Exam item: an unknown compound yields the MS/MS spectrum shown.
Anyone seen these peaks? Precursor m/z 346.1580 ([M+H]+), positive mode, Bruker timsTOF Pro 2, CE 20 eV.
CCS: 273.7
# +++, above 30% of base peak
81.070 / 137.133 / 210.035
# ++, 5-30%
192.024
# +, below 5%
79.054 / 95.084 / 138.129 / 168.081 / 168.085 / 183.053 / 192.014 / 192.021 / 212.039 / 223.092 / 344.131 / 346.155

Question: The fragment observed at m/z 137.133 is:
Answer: C10H17+
Question: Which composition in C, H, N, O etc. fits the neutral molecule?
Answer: C18H23N3O2S
Question: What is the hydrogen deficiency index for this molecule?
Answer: 9
Question: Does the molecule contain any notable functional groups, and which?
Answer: ester, pyrazole, thiazole
Question: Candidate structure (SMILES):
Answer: Cn1cc(-c2nc(C(=O)OC3CC4CCC3(C)C4(C)C)cs2)cn1
Question: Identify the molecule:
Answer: 1,7,7-trimethylbicyclo[2.2.1]heptan-2-yl 2-(1-methyl-1H-pyrazol-4-yl)-1,3-thiazole-4-carboxylate
